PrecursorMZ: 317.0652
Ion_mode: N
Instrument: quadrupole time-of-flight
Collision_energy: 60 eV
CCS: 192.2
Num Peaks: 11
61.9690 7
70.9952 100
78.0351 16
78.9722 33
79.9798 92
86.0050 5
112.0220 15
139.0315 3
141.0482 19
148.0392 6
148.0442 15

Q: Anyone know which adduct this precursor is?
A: [M-H]-
Q: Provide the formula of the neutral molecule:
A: C12H18N2O4S2
Q: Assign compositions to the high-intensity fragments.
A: 148.0442 C5H10NO2S-, 141.0482 C6H9N2S-, 79.9798 H2NO2S-, 78.9722 HNO2S-, 70.9952 C3H3S-
Q: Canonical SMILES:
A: c1(CCNS(=O)(=O)CCC2CC2)nc(C(=O)O)c(C)s1
